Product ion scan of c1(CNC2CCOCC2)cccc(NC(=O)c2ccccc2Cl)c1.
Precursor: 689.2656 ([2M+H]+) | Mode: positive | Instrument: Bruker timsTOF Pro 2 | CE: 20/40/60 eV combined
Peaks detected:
ions:
- moz: 122.096
  int: 4
- moz: 132.043
  int: 9
  ion: "C8H6NO+"
- moz: 244.055
  int: 38
- moz: 345.137
  int: 100
  ion: "C19H22ClN2O2+"
